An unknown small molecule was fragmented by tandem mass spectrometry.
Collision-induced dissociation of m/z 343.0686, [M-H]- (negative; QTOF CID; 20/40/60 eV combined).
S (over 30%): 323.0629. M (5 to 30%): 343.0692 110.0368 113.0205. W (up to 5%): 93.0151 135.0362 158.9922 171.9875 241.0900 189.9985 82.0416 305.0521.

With [M-H]- as the ion type, we get M = 343.0686 + 1.0073 = 344.0759.
Accurate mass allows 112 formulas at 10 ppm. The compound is C13H14F2N4O3S (+1.2 ppm, 8 rings plus double bonds).
Given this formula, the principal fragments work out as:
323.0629 C13H12FN4O3S-, loss of hydrogen fluoride (FH)
113.0205 C6H3F2-, loss of C7H10N4O3S
93.0151 C6H2F-, loss of C7H11FN4O3S
Fragment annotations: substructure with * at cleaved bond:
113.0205 *c1ccc(F)cc1F
Note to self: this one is Cc1n[nH]c(C2OCCC2NS(=O)(=O)c2ccc(F)cc2F)n1, C13H14F2N4O3S.
